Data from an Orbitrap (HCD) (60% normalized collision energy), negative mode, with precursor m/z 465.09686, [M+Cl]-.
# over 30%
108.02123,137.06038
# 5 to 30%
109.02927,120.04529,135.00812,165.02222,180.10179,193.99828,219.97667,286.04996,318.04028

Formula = C20H22ClF3N2O3
Groups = amide, tertiary amine, benzene ring, trifluoromethyl, aryl chloride
Smiles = CCOc1cccc(OCCN(C)C)c1C(=O)Nc1ccc(Cl)c(C(F)(F)F)c1
